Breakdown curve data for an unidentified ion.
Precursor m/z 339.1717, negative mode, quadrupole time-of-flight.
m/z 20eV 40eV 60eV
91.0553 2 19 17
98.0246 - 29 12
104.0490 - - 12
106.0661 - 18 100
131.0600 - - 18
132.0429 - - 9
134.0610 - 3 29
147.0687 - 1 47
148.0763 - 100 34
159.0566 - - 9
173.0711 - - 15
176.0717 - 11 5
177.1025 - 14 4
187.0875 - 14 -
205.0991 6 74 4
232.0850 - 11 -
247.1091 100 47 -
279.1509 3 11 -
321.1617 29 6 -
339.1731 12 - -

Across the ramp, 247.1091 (C13H15N2O3-) is the base peak at the low end and 106.0661 (C7H8N-) at the high end.
Adduct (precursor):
[M-H]-
Main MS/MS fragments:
321.1617 C20H21N2O2-; 279.1509 C18H19N2O-; 247.1091 C13H15N2O3-; 232.0850 C12H12N2O3-; 205.0991 C11H13N2O2-; 187.0875 C11H11N2O-; 177.1025 C10H13N2O-; 176.0717 C10H10NO2-
Based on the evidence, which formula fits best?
C20H24N2O3
Best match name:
5-acetamido-N-(3-hydroxy-4-phenylbutan-2-yl)-2-methylbenzamide
2D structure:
CC(=O)Nc1ccc(C)c(C(=O)NC(C)C(O)Cc2ccccc2)c1
